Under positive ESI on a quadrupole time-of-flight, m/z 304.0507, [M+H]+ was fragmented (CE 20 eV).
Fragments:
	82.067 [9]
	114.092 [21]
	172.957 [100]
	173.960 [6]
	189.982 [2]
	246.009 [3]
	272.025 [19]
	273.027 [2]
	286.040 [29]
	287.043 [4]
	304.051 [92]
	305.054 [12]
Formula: C13H15Cl2NO3
Name: [(2S,4R)-1-(2,5-dichlorobenzoyl)-4-methoxypyrrolidin-2-yl]methanol
Smiles: COC1CC(CO)N(C(=O)c2cc(Cl)ccc2Cl)C1
